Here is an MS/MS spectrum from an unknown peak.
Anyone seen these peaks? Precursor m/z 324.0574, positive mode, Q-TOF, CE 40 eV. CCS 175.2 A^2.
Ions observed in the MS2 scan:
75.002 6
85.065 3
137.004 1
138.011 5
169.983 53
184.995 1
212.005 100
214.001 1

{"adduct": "[M+H]+", "neutral_mass": "323.0495", "formula": "C14H14ClN3O2S", "groups": "amide; benzene ring; aryl chloride", "smiles": "C1CC(C(=O)Nc2nc(-c3cccc(Cl)c3)ns2)CCO1", "name": "N-[3-(3-chlorophenyl)-1,2,4-thiadiazol-5-yl]oxane-4-carboxamide"}
